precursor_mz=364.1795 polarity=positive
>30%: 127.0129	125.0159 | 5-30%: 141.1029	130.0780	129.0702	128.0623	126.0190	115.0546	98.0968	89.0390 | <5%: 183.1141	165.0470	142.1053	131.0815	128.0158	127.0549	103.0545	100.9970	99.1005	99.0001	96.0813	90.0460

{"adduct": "[M+H]+", "formula": "C19H26ClN3O2", "diagnostic_ions": "125.0159 = chlorobenzyl", "smiles": "O=C(C)N1CCC(CNC(=O)N2CC(Cc3ccccc3Cl)C2)CC1", "instrument": "Bruker timsTOF Pro 2", "collision_energy": "60 eV", "ccs": "189.4"}
